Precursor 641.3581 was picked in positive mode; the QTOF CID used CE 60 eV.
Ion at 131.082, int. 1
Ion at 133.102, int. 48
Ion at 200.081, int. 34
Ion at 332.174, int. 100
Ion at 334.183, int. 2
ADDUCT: [2M+Na]+
FORMULA: C19H23N3O
FRAGMENTS: 332.174 C19H23N3NaO+, 133.102 C10H13+
SMILES: CCc1nn(Cc2c(C)cc(C)cc2C)c(=O)c(C#N)c1CC
